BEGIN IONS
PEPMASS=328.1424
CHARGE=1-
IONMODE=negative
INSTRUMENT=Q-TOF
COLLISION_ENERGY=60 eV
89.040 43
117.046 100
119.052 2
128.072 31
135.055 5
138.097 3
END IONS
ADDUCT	[M-H]-
FORMULA	C16H19N5O3
SMILES	n1nn(C(C)C(=O)N2CCC(C)(C(=O)O)C2)nc1-c1ccccc1
NAME	3-methyl-1-[2-(5-phenyl-2H-1,2,3,4-tetrazol-2-yl)propanoyl]pyrrolidine-3-carboxylic acid
